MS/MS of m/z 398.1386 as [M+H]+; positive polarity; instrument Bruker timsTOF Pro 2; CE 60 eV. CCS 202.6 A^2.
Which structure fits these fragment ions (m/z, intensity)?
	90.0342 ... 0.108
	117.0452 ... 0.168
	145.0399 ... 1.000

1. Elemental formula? C20H20ClN5O2
2. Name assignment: N-(2-chlorophenyl)-2-(4-{pyrazolo[1,5-a]pyridine-3-carbonyl}piperazin-1-yl)acetamide
3. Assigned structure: c1(C(=O)N2CCN(CC(=O)Nc3ccccc3Cl)CC2)cnn2ccccc12
